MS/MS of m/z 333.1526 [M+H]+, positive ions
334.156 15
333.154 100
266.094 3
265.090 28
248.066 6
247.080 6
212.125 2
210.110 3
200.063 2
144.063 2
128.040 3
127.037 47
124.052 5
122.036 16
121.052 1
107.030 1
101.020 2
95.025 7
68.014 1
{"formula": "C17H18F2N4O", "fragments": "265.090 C12H11F2N4O+; 248.066 C12H8F2N3O+; 247.080 C12H9F2N4+; 127.037 C7H5F2+; 124.052 C5H6N3O+; 122.036 C5H4N3O+", "smiles": "n1cnc(N)c(C(=O)N(Cc2cc(F)ccc2F)C2CCCC2)c1", "instrument": "Bruker timsTOF Pro 2", "collision_energy": "20/40/60 eV combined", "ccs": "175.4"}
